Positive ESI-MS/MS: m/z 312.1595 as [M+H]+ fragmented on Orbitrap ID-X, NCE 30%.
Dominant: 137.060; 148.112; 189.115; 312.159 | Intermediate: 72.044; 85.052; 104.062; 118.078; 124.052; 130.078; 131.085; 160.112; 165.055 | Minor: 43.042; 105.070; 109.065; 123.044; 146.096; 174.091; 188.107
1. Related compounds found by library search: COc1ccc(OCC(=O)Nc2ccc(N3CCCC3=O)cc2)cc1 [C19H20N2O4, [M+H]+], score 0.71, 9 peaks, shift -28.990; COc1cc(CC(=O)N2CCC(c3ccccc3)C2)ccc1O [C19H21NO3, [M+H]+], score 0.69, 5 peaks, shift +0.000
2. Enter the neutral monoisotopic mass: 311.1521
3. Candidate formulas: C10H23FN5O3P (-0.1 ppm), C19H21NO3 (+0.3 ppm), C17H23F2NS (+1.0 ppm); 15 CHNOPSFCl formulas within 5 ppm
4. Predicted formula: C19H21NO3
5. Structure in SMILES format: COc1ccc(OCC(=O)N2CCC(c3ccccc3)C2)cc1
